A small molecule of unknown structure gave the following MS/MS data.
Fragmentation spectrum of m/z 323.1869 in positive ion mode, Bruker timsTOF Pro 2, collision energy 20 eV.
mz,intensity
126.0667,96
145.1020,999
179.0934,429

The [M+H]+ assignment implies a neutral mass of 323.1869 - 1.0073 = 322.1796 Da.
Taking C19H22N4O from the 26 candidates at 10 ppm (+0.8 ppm error, RDBE 11).
Explained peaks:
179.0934 C8H11N4O+, loss of C11H12
145.1020 C11H13+, loss of C8H10N4O
126.0667 C5H8N3O+, loss of C14H15N
The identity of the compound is Cc1c(C(=O)NC2c3ccccc3CCC2C)cnn1CCC#N, formula C19H22N4O.
